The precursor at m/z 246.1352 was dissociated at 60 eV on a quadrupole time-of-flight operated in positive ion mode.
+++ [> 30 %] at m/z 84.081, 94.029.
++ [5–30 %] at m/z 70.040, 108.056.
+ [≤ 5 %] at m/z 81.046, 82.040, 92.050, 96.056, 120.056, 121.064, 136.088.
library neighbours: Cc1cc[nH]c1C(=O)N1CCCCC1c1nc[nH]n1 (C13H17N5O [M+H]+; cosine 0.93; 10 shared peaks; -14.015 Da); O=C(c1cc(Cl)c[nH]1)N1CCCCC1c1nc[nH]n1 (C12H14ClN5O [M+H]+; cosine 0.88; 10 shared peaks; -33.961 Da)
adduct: [M+H]+
neutral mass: 245.1277
formula: C12H15N5O
fragments: 94.029 C5H4NO+; 84.081 C5H10N+; 70.040 C2H4N3+
smiles: c1ccc(C(=O)N2CCCCC2c2nc[nH]n2)[nH]1
name: 1-(1H-pyrrole-2-carbonyl)-2-(1H-1,2,4-triazol-3-yl)piperidine
